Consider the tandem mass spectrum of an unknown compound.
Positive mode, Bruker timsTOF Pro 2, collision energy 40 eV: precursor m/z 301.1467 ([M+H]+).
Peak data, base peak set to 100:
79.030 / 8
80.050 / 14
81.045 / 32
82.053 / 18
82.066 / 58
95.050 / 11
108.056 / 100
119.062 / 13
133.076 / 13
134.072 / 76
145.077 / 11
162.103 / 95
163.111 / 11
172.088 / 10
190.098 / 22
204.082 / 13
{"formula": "C16H17FN4O", "smiles": "O=C(Nc1cccc(F)c1)C1CCN(c2cnccn2)CC1"}
